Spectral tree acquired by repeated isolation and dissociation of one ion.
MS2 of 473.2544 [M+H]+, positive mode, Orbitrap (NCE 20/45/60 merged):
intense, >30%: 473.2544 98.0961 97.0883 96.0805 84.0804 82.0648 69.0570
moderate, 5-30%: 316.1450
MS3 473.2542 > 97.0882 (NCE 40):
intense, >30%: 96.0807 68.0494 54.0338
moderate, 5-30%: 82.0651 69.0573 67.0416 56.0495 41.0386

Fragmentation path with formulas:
C28H33N4O3+ -(C22H22N3O3)-> C6H11N+
Formula: C28H32N4O3
Smiles: C1=CCOCc2cc(ccc2OCCN2CCCC2)Nc2nccc(n2)-c2cccc(c2)COC1
Name: Pacritinib
